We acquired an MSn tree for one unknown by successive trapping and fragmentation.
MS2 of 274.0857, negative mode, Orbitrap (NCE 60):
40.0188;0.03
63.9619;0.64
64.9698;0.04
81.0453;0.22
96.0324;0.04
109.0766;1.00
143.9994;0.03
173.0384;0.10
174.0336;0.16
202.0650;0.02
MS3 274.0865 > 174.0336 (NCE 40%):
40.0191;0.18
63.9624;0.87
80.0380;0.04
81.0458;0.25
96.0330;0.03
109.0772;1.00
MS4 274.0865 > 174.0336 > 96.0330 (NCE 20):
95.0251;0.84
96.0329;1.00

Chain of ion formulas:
C10H16N3O4S- -(C5H8O2)-> C5H8N3O2S-
Question: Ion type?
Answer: [M-H]-
Question: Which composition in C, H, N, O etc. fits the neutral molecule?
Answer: C10H17N3O4S
Question: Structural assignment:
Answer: CCn1cc(S(=O)(=O)N(C)C(C)C(=O)O)nc1C
Question: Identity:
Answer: (2S)-2-(N-methyl-1-ethyl-2-methyl-1H-imidazole-4-sulfonamido)propanoic acid
